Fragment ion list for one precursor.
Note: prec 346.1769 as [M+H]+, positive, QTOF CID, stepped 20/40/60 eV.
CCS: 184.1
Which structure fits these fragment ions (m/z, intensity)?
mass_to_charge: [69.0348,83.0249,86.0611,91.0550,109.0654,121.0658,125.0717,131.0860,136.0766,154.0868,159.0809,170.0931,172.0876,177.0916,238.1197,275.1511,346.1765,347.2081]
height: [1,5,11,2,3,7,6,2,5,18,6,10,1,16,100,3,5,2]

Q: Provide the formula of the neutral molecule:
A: C18H23N3O4
Q: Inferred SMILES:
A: Cc1cccc(OCCCC(=O)N2CC(O)CC2c2nc(C)no2)c1
